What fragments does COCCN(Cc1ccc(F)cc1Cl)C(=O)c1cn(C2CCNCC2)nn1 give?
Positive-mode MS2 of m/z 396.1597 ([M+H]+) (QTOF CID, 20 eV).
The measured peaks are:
m/z (Th)	82.0660	84.0814	139.0619	143.0071	193.0978	197.1530	198.0124	220.0772	222.1355	234.0932	270.0571	272.0731	281.0613	281.0856	313.0874	336.1048	353.1312	364.1346	396.1608
abundance	9	38	2	28	6	2	2	3	3	3	2	8	5	14	94	7	37	9	100
ann	C5H8N+	C5H10N+	C5H7N4O+	C7H5ClF+	-	-	C9H6ClFNO+	-	C10H16N5O+	-	-	-	C12H11ClFN4O+	-	C13H15ClFN4O2+	C15H16ClFN5O+	-	C17H20ClFN5O+	C18H24ClFN5O2+
CCS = 195.5
